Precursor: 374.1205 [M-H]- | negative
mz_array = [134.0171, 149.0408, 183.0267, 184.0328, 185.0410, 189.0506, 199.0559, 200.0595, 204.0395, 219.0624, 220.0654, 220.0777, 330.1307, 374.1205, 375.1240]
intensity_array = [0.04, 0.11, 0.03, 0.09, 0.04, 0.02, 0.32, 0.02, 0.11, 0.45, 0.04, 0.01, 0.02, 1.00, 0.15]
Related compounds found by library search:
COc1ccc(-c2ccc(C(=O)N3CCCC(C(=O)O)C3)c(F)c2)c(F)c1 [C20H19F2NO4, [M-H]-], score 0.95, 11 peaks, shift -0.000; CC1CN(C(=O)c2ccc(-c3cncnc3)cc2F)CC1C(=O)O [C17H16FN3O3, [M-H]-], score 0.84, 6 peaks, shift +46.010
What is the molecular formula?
C20H19F2NO4
Formula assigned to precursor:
C20H18F2NO4-
Putative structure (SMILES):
c1(OC)ccc(-c2ccc(C(=O)N3CCC(C(=O)O)CC3)c(F)c2)c(F)c1
MS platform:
Bruker timsTOF Pro 2
Which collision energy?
20/40/60 eV combined
CCS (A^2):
212.3
